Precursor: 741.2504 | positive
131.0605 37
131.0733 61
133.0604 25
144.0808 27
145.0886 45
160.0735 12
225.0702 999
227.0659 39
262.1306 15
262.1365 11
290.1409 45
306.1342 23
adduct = [2M+H]+
formula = C17H18N6O2S
fragments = 290.1409 C17H16N5+; 145.0886 C10H11N+; 131.0733 C9H9N+
smiles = CC1Cc2cc(S(N)(=O)=O)ccc2N1Cc1nnnn1-c1ccccc1
instrument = Bruker timsTOF Pro 2
collision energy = 60 eV
ccs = 251.6
